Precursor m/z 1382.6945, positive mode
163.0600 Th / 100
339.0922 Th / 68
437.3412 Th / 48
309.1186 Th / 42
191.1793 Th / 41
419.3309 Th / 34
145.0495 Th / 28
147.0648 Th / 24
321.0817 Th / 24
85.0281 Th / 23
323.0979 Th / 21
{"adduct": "[M+NH4]+", "formula": "C65H104O30", "smiles": "CCCC=CC(=O)OC1CC(C)(C)CC2C13C(O)CC1(C)C4(C)CCC5C(C)(C)C(OC6OC(C(=O)O)C(O)C(OC7OC(CO)C(O)C(O)C7OC7OC(C)C(O)C(O)C7OC7OCC(O)(CO)C7O)C6OC6OC(CO)C(O)C(O)C6O)CCC5(C)C4CCC21OC3O", "instrument": "Orbitrap ID-X", "collision_energy": "20% (normalized)"}
